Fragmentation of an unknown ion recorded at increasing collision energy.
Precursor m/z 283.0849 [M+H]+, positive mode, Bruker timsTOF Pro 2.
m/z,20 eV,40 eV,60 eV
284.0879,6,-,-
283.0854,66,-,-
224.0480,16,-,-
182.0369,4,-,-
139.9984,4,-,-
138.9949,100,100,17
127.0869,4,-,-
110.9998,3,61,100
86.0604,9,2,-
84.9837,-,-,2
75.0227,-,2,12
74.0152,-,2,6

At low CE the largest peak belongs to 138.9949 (C7H4ClO+); by high CE, 110.9998 (C6H4Cl+) is largest.
{"fragments": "224.0480 C11H11ClNO2+; 138.9949 C7H4ClO+; 110.9998 C6H4Cl+; 75.0227 C6H3+", "formula": "C13H15ClN2O3", "smiles": "CNC(=O)C1CN(C(=O)c2cccc(Cl)c2)CCO1"}
